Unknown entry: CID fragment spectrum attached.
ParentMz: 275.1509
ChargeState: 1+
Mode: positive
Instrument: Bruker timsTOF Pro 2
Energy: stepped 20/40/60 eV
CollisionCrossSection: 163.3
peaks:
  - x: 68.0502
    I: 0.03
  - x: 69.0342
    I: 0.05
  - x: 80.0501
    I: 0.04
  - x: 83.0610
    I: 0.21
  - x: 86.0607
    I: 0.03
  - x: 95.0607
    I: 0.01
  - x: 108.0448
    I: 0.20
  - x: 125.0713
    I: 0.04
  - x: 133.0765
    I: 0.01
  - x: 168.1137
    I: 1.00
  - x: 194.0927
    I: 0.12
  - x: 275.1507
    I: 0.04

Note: [M+H]+ assumed; M = 275.1509 - 1.0073 = 274.1436 Da.
10 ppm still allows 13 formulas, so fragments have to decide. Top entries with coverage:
C11H19FN4O3 -1.8 ppm, 92%
C14H18N4O2 +2.4 ppm, 100%
C12H23N2O3P -3.7 ppm, 99%
C9H19ClN8 +5.5 ppm, 96%
C11H22N4O2S -9.9 ppm, 92%
Formula C14H18N4O2 matches the most product ion signal (+2.4 ppm, 8 rings plus double bonds).
Breaking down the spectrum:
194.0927 C9H12N3O2+, loss of C5H7N
168.1137 C8H14N3O+, loss of C6H5NO
125.0713 C6H9N2O+, loss of C8H10N2O
108.0448 C6H6NO+, loss of C8H13N3O
86.0607 C4H8NO+, loss of C10H11N3O
83.0610 C4H7N2+, loss of C10H12N2O2
80.0501 C5H6N+, loss of C9H13N3O2
69.0342 C4H5O+, loss of C10H14N4O
Substructure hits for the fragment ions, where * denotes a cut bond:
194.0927 *C(=O)NC1CC(O)C1n1cc(C)cn1
168.1137 *NC1CC(O)C1n1cc(C)cn1
125.0713 *NC(=O)c1[nH]ccc1C
108.0448 *C(=O)c1[nH]ccc1C
Hence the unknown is C1(O)CC(NC(=O)c2[nH]ccc2C)C1n1cc(C)cn1, corresponding to C14H18N4O2.
